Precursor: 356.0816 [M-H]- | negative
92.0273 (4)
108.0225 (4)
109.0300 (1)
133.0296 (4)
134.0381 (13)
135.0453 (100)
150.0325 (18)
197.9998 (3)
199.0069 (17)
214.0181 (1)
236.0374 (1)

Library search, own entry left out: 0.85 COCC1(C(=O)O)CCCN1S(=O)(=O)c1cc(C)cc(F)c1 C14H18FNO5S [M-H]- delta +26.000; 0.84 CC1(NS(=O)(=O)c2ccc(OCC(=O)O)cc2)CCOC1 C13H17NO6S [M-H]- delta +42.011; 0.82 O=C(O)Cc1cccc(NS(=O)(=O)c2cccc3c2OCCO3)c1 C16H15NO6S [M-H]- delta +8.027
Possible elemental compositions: C15H19NO7S (+1.8 ppm), C13H17Cl2N7O (+4.8 ppm), C15H18Cl2FN5 (-9.7 ppm); 103 CHNOPSFCl formulas within 10 ppm
Empirical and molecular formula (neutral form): C15H19NO7S
Major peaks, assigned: 199.0069 C8H7O4S-; 135.0453 C8H7O2-; 134.0381 C8H6O2-; 133.0296 C8H5O2-; 108.0225 C6H4O2-
Propose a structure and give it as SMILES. COCC1(C(=O)O)CCCN1S(=O)(=O)c1cccc2c1OCCO2
Instrument: Bruker timsTOF Pro 2
CE: 40 eV
CCS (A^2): 171.0
